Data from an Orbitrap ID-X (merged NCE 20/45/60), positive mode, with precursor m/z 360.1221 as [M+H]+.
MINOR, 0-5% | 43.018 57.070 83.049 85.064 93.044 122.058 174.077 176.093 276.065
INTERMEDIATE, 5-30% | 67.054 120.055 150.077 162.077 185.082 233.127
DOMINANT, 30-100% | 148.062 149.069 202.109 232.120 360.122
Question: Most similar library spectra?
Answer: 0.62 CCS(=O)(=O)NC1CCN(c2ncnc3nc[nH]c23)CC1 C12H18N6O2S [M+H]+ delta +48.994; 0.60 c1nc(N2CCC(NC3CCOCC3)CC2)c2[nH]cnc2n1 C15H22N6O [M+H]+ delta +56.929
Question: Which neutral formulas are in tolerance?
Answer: C17H18ClN5O2 (-0.2 ppm), C22H17NO4 (-2.6 ppm), C18H13N7O2 (+4.9 ppm); 44 CHNOPSFCl formulas within 5 ppm
Question: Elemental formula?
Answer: C17H18ClN5O2
Question: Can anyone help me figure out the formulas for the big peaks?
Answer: 232.120 C11H14N5O+; 202.109 C10H12N5+; 150.077 C6H8N5+; 149.069 C6H7N5+; 148.062 C6H6N5+
Question: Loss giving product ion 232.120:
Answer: C6H5ClO
Question: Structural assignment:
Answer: Nc1ncnc2c1c(COc1cccc(Cl)c1)nn2C1CCOCC1
